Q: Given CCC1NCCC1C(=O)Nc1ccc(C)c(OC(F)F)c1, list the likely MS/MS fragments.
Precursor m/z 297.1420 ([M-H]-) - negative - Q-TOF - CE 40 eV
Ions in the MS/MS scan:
big peaks [above 30% of base peak]: 124.057 [C7H7FN-] 172.059 [C8H8F2NO-]
mid-size peaks [5-30%]: 104.050 [C7H6N-] 152.052 [C8H7FNO-]
small peaks [below 5%]: 103.042 [C7H5N-] 122.061 [C7H8NO-] 132.046 [C8H6NO-] 226.068 [C11H10F2NO2-] 297.142 [C15H19F2N2O2-]
